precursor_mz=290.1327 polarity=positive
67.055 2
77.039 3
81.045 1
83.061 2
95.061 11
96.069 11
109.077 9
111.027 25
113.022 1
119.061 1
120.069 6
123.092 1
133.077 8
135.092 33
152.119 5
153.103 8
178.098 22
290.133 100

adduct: [M+H]+
candidate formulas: C15H19N3OS (+1.9 ppm), C12H20FN3O2S (-2.1 ppm), C13H21FNO3P (+3.9 ppm), C20H16FN (-4.3 ppm), C9H19ClF3N5 (-9.3 ppm); 27 CHNOPSFCl formulas within 10 ppm
formula: C15H19N3OS
name: N-{2-methyl-5H,6H,7H,8H-imidazo[1,2-a]pyridin-6-yl}-2-(thiophen-3-yl)propanamide
smiles: Cc1cn2c(n1)CCC(NC(=O)C(C)c1ccsc1)C2
instrument: Bruker timsTOF Pro 2
collision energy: 20/40/60 eV combined
ccs: 167.8
